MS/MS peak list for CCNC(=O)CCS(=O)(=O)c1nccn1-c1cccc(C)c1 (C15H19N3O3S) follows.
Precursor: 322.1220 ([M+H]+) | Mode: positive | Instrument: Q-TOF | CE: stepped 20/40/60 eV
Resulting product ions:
m/z | 91.055 | 100.076 | 117.058 | 118.066 | 130.066 | 132.081 | 142.053 | 144.068 | 146.061 | 150.038 | 159.093 | 162.030 | 164.038 | 176.041 | 177.049 | 205.044 | 223.054 | 277.065 | 322.123
RelativeIntensity | 6 | 23 | 13 | 17 | 3 | 3 | 3 | 2 | 32 | 2 | 95 | 9 | 3 | 2 | 22 | 59 | 100 | 5 | 10
Collision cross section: 173.8
